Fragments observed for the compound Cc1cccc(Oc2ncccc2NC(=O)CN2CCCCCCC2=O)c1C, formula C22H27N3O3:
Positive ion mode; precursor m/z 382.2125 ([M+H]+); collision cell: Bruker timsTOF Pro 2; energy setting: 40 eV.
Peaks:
strong (>30%): 112.112 [C7H14N+] 140.107 [C8H14NO+]
medium (5-30%): 168.102 [C9H14NO2+] 215.118 [C13H15N2O+]
weak (<5%): 83.085 [C6H11+] 96.081 [C6H10N+]
Collision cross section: 195.4
